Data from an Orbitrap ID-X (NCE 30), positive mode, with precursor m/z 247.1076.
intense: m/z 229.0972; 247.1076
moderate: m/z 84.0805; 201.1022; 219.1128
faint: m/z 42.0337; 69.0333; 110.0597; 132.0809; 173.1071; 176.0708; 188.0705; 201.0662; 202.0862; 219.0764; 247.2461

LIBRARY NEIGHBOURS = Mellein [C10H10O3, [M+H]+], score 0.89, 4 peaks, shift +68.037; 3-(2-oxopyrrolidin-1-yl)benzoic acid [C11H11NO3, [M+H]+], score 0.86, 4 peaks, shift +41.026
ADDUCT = [M+H]+
CANDIDATE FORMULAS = C13H14N2O3 (-0.5 ppm), C5H16ClFN6O2 (-1.7 ppm), C9H18F3O2P (+2.7 ppm); 9 CHNOPSFCl formulas within 5 ppm
FORMULA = C13H14N2O3
FRAGMENTS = 229.0972 C13H13N2O2+; 219.1128 C12H15N2O2+; 219.0764 C11H11N2O3+; 201.1022 C12H13N2O+; 173.1071 C11H13N2+
GROUPS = carboxylic acid, methoxy, benzene ring, pyrazole
SMILES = COc1ccc(C(=O)O)cc1-n1nc(C)cc1C
